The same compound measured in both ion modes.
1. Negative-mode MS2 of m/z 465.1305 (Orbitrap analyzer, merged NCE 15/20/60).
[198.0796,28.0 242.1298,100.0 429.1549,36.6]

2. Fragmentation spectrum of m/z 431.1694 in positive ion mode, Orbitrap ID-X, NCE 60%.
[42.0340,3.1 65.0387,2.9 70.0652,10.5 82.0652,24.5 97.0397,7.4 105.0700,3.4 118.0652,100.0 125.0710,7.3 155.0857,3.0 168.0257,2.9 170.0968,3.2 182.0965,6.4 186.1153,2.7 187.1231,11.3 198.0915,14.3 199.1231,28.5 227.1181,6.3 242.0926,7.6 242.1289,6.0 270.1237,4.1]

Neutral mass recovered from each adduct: 430.1611 from 465.1305 as [M+Cl]-, 430.1621 from 431.1694 as [M+H]+.
1. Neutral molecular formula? C22H21F3N4O2
2. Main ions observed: from the [M+Cl]- precursor, 429.1549 C22H20F3N4O2-, 242.1298 C14H16N3O-
3. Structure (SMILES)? Cc1cccc(C2=NC3(CCN(C(=O)Nc4ccccc4C(F)(F)F)CC3)NC2=O)c1
